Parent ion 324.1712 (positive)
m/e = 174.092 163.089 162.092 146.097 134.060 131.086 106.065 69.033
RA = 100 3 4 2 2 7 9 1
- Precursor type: [M+H]+
- Identify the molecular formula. C19H21N3O2
- Product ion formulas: 174.092 C11H12NO+; 162.092 C10H12NO+; 131.086 C10H11+; 106.065 C7H8N+
- Substructures: amide; lactam; benzene ring; pyridine
- Name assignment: N-{[4-(2-oxopyrrolidin-1-yl)phenyl]methyl}-3-(pyridin-3-yl)propanamide
- Structure, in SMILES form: O=C(CCc1cccnc1)NCc1ccc(N2CCCC2=O)cc1
- MS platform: Bruker timsTOF Pro 2
- CE: 40 eV
- CCS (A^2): 169.6
